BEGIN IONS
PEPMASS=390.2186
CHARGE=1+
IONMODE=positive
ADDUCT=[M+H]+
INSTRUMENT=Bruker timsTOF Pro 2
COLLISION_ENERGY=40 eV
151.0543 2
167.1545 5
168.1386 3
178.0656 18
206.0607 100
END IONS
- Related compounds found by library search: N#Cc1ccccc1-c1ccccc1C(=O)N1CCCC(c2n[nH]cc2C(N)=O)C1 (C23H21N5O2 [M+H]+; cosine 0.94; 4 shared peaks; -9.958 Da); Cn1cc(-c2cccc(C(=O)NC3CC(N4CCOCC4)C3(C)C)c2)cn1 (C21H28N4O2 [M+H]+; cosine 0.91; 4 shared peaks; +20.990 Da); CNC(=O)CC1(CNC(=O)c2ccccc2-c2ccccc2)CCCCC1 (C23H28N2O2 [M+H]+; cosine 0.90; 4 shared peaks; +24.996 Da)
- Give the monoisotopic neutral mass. 389.2103
- Formula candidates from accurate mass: C12H31N5O9 (-2.2 ppm), C24H27N3O2 (+2.6 ppm), C19H33FNO4P (-4.6 ppm), C19H27F4N3O (+5.9 ppm), C11H32ClN9O2S (+6.4 ppm); 63 CHNOPSFCl formulas within 10 ppm
- Which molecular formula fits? C24H27N3O2
- Lost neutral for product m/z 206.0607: C10H20N2O
- Structure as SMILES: CNC(=O)CC1(CNC(=O)c2ccccc2-c2ccccc2C#N)CCCCC1
